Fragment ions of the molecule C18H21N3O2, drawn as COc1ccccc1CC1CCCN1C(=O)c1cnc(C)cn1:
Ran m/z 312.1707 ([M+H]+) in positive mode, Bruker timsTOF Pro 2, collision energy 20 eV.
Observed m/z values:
312.171 100
121.065 94
150.067 66
175.112 53
138.067 25
204.114 22
121.040 15
294.159 6
91.054 5
93.045 4
190.122 3
215.118 3
Collision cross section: 169.9
